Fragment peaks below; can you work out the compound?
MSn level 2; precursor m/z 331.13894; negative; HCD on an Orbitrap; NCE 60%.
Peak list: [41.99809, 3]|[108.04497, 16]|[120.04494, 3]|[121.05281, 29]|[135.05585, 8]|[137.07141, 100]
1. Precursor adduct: [M-H]-
2. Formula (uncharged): C14H19F3N4O2
3. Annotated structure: Cc1c[nH]c(=O)c(CNC(=O)NC2CCN(CC(F)(F)F)C2)c1
